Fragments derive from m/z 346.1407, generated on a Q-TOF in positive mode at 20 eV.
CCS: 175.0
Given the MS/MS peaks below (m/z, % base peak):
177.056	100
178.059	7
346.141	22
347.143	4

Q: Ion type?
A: [M+H]+
Q: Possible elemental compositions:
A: C17H25ClFNOS (+1.4 ppm), C17H19N3O5 (+2.8 ppm), C13H29FNO2PS2 (-7.9 ppm), C10H24FN5O3S2 (+8.6 ppm), C15H18F3N3O3 (+9.8 ppm); 62 CHNOPSFCl formulas within 10 ppm
Q: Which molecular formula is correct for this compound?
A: C17H19N3O5
Q: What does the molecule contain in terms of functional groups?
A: amide, benzene ring, pyrazole
Q: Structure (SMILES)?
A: O=C(NC1COCC1Oc1cn[nH]c1)c1cccc2c1OCCCO2
Q: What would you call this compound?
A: N-[(3S,4S)-4-(1H-pyrazol-4-yloxy)oxolan-3-yl]-3,4-dihydro-2H-1,5-benzodioxepine-6-carboxamide
